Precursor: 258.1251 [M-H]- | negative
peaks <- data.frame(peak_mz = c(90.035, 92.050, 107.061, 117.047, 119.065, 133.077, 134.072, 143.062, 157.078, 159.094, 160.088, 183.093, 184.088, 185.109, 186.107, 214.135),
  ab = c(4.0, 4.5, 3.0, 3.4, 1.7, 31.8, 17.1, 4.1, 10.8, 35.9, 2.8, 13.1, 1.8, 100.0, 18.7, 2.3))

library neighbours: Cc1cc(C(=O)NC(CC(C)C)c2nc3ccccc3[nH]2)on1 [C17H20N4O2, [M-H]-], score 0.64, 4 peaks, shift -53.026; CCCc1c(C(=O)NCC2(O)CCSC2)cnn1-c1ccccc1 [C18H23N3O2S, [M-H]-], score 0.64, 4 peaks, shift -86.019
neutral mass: 259.1321
candidate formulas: C6H19ClFN7O (0.0 ppm), C14H17N3O2 (+1.2 ppm), C8H19F2N3O4 (-7.7 ppm); 12 CHNOPSFCl formulas within 10 ppm
formula: C14H17N3O2
smiles: O=C(O)C1C2CCN(c3cc(C4CC4)ncn3)CC21
instrument: Bruker timsTOF Pro 2
collision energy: 40 eV
ccs: 175.1
